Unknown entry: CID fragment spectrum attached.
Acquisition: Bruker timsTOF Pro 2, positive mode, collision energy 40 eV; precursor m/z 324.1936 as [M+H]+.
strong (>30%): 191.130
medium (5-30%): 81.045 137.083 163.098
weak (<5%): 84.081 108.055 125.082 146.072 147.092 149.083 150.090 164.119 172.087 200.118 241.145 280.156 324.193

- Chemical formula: C17H21N7
- Structure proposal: CNc1cc(N2CCCC2CNc2cccc(CC#N)n2)ncn1
